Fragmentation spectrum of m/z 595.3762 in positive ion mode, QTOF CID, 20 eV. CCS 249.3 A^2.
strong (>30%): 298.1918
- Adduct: [2M+H]+
- Which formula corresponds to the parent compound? C18H23N3O
